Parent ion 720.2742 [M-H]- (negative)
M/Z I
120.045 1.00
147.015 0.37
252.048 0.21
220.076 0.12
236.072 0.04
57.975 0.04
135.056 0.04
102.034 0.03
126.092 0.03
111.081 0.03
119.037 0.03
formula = C41H43N3O7S
smiles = O=C(CCCCCCC(=O)Nc1ccc(C2OC(CSc3nc(-c4ccccc4)c(-c4ccccc4)o3)CC(c3ccc(CO)cc3)O2)cc1)NO
name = Tubacin
instrument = Orbitrap ID-X
collision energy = NCE 60
